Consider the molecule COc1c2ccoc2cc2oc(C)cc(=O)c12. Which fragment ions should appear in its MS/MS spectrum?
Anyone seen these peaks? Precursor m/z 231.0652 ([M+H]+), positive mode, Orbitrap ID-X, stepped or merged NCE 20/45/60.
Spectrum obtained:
m (5-30%) | 187.0392 [C11H7O3+] / 176.0107 / 160.0520 / 132.0569 / 131.0492 / 120.0206
s (>30%) | 231.0653 [C13H11O4+] / 216.0420 [C12H8O4+]
